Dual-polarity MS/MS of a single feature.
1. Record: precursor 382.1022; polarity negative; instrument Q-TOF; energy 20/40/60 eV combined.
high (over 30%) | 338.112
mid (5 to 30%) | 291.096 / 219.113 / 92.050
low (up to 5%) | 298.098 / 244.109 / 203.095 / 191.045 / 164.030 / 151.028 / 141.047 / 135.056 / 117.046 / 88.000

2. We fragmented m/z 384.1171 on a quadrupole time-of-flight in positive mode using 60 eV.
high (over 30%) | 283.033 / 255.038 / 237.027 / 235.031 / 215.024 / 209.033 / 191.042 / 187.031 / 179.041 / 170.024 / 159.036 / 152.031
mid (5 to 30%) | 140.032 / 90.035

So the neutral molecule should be 383.1095 from 382.1022 as [M-H]-; 383.1098 from 384.1171 as [M+H]+.
- Top-ranked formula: C17H16F3N3O4
- Which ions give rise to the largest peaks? from the [M+H]+ precursor, 283.033 C12H6F3N2O3+, 255.038 C11H6F3N2O2+, 237.027 C11H4F3N2O+, 209.033 C10H4F3N2+, 170.024 C10H4NO2+
- SMILES: O=C(NC1CCOCC1)c1ccc(-n2ncc(C(=O)O)c2C(F)(F)F)cc1
- What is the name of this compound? 1-{4-[(oxan-4-yl)carbamoyl]phenyl}-5-(trifluoromethyl)-1H-pyrazole-4-carboxylic acid
